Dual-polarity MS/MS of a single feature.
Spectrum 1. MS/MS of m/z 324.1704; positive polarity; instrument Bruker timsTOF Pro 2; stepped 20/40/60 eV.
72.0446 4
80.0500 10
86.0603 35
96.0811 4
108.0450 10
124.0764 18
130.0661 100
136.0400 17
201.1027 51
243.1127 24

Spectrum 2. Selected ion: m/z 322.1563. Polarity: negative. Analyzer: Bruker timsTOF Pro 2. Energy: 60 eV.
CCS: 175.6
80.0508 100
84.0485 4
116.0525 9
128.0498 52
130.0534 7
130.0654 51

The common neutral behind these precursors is 323.1631 from 324.1704 as [M+H]+; 323.1636 from 322.1563 as [M-H]-.
Question: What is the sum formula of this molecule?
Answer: C19H21N3O2
Question: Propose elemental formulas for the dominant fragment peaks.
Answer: from the [M+H]+ precursor, 243.1127 C14H15N2O2+; 201.1027 C12H13N2O+; 130.0661 C9H8N+; 124.0764 C7H10NO+; 86.0603 C4H8NO+
Question: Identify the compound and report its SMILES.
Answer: Cn1cccc1C1COCCN1C(=O)Cc1c[nH]c2ccccc12
Question: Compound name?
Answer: 2-(1H-indol-3-yl)-1-[3-(1-methyl-1H-pyrrol-2-yl)morpholin-4-yl]ethan-1-one
